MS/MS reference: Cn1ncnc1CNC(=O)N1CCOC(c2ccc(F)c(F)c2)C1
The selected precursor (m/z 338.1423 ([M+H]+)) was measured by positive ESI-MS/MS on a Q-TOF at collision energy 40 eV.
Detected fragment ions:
70.029 3
96.056 100
139.062 56
141.051 2
156.062 3
182.078 5
200.088 10
CCS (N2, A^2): 176.1
